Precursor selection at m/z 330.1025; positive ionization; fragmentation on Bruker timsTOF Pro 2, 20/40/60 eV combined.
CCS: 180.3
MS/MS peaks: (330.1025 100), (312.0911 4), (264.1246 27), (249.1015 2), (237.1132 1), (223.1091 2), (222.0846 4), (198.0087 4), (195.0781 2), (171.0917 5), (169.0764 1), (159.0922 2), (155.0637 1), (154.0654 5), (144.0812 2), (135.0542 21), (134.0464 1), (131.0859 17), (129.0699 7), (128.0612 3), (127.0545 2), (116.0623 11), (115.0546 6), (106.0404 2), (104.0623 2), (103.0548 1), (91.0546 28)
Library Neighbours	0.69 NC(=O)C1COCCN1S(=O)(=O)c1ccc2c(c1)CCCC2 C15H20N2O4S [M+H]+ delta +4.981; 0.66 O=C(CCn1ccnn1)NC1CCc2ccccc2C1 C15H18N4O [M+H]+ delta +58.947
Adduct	[M+H]+
Neutral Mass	329.0946
Formula	C15H15N5O2S
Fragments	131.0859 C10H11+; 129.0699 C10H9+; 116.0623 C9H8+; 115.0546 C9H7+; 91.0546 C7H7+
Diagnostic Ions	91.0546 = benzyl/tropylium
Smiles	O=S(=O)(Nc1nc2cnccn2n1)c1ccc2c(c1)CCCC2
Name	N-{[1,2,4]triazolo[1,5-a]pyrazin-2-yl}-5,6,7,8-tetrahydronaphthalene-2-sulfonamide
